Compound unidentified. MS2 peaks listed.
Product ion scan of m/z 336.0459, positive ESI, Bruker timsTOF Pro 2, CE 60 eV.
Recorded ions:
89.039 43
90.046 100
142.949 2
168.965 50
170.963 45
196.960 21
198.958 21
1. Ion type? [M+H]+
2. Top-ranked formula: C13H14BrN5O
3. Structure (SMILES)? Cc1ccc(C(=O)NCc2nnnn2C2CC2)c(Br)c1
